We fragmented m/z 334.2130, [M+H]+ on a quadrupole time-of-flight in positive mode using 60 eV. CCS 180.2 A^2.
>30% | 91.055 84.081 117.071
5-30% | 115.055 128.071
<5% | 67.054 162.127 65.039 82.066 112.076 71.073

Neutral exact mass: 333.2052
Formula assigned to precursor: C18H28N3O3+
Major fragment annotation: 128.071 C6H10NO2+; 117.071 C9H9+; 115.055 C9H7+; 91.055 C7H7+; 84.081 C5H10N+
m/z 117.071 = C9H9+
Can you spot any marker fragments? 91.055 = benzyl/tropylium; 84.081 = tetrahydropyridinium (piperidine type)
Best-fit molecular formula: C18H27N3O3
Structural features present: carboxylic acid, tertiary amine, urea, benzene ring, piperidine
Top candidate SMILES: CN(C)CC(Cc1ccccc1)NC(=O)N1CCCC(C(=O)O)C1
Identified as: (3R)-1-{[1-(dimethylamino)-3-phenylpropan-2-yl]carbamoyl}piperidine-3-carboxylic acid
